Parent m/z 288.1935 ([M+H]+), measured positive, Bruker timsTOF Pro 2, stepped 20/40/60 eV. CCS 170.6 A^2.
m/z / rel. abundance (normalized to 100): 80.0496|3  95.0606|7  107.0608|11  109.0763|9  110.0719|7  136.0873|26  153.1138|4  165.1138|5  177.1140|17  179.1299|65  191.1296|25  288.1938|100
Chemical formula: C14H21N7. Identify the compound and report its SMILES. CCc1nnc2n1CCN(c1nc(C)cc(N(C)C)n1)C2.
